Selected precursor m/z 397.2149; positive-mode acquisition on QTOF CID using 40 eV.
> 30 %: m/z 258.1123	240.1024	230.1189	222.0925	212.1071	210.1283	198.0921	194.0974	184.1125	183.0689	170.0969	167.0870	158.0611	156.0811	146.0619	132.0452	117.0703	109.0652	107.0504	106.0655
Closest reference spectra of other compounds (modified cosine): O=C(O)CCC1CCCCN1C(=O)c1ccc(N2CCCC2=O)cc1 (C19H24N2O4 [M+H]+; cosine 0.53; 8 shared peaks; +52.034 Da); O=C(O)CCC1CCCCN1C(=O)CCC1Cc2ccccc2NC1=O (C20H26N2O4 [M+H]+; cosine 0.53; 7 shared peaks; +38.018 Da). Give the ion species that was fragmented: [M+NH4]+. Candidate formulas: C20H29NO4S (-1.7 ppm), C16H31ClN3O3P (+5.1 ppm), C23H25NO4 (+7.2 ppm), C18H26ClN5O2 (+9.4 ppm); 63 CHNOPSFCl formulas within 10 ppm. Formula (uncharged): C23H25NO4. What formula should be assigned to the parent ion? C23H29N2O4+. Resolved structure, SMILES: O=C(Nc1cccc(COCCc2ccccc2)c1)C1CC2(C1)CC2C(=O)O. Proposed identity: 5-({3-[(2-phenylethoxy)methyl]phenyl}carbamoyl)spiro[2.3]hexane-1-carboxylic acid.
